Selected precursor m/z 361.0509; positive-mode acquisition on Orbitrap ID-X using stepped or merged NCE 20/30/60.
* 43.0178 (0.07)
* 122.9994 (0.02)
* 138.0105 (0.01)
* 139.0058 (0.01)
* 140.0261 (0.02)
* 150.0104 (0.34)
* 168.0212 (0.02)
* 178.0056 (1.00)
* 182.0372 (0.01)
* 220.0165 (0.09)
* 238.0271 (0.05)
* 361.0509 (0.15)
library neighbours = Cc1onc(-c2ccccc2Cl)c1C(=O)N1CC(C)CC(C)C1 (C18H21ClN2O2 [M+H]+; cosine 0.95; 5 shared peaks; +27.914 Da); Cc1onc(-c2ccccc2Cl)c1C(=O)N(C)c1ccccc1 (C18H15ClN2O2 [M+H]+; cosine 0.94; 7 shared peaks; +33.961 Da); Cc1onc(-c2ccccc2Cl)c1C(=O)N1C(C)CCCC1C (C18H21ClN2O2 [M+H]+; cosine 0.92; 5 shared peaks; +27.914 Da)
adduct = [M+H]+
candidate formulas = C8H16F4N2O5S2 (-0.1 ppm), C18H14Cl2N2O2 (+1.1 ppm), C13H13FN2O7S (+2.4 ppm); 77 CHNOPSFCl formulas within 5 ppm
formula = C18H14Cl2N2O2
class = Benzenoids > Benzene and substituted derivatives > Anilides
name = TGR5 Receptor Agonist
smiles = Cc1onc(-c2ccccc2Cl)c1C(=O)N(C)c1ccc(Cl)cc1
